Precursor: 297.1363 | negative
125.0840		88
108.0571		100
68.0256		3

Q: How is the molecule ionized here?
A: [M-H]-
Q: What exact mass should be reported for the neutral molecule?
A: 298.1430
Q: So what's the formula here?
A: C16H18N4O2
Q: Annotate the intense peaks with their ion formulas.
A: 125.0840 C5H9N4-; 108.0571 C5H6N3-; 68.0256 C2H2N3-
Q: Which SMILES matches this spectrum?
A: Cc1ccc2occ(CC(=O)NC(C)(C)c3nnc[nH]3)c2c1
Q: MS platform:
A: Bruker timsTOF Pro 2
Q: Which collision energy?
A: 40 eV
Q: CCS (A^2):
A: 172.9
